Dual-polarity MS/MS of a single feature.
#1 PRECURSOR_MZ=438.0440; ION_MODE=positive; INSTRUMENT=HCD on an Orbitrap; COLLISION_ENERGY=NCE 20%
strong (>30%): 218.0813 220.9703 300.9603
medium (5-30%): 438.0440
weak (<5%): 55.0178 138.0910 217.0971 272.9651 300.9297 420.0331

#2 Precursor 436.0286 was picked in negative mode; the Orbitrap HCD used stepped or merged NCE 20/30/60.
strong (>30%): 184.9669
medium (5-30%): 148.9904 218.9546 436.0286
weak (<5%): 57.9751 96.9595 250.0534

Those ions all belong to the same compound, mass 437.0367 from 438.0440 as [M+H]+; 437.0359 from 436.0286 as [M-H]-.
Question: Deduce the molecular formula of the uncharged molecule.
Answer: C19H17Cl2N3O3S
Question: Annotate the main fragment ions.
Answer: from the [M-H]- precursor, 218.9546 C7H5Cl2N2S-, 57.9751 CNS-
Question: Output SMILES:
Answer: CCOc1ccc(NC(=O)C2CC(=O)N=C(Nc3ccc(Cl)c(Cl)c3)S2)cc1
